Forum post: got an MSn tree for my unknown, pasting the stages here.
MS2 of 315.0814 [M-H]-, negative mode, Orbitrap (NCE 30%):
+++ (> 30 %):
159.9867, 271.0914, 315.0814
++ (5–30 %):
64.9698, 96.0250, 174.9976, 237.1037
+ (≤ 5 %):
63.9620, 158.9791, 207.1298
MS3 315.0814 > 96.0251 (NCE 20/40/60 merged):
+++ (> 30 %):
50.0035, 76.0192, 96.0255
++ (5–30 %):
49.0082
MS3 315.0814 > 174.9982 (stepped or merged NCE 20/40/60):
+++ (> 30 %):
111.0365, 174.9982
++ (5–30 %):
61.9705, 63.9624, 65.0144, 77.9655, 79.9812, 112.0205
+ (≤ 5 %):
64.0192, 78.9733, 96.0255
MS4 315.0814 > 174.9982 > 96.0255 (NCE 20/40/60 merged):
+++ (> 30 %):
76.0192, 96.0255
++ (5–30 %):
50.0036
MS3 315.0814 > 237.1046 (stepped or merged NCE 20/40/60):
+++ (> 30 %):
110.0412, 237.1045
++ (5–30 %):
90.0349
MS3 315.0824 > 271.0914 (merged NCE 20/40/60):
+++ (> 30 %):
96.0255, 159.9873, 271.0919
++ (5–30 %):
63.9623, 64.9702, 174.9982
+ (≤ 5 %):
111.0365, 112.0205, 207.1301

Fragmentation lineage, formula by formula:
C13H16FN2O4S- -(C8H13NO4S)-> C5H3FN-
C13H16FN2O4S- -(C8H12O2)-> C5H4FN2O2S- -(HNO2S)-> C5H3FN-
C13H16FN2O4S- -(CO2)-> C12H16FN2O2S-
{"formula": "C13H17FN2O4S", "smiles": "CCC1(C(=O)O)CCN(S(=O)(=O)c2cncc(F)c2)CC1"}
